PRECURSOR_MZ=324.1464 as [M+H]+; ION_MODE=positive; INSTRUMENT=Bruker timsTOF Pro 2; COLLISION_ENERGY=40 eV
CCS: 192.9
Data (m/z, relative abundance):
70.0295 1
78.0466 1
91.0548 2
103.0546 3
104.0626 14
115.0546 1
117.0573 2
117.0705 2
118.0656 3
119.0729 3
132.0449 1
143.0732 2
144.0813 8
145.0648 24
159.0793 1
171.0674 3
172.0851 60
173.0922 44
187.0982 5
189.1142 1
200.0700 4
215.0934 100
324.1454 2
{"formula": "C17H17N5O2", "smiles": "C1CC1c1cc(C(=O)NC(C)c2ccc(-n3ccnn3)cc2)no1"}
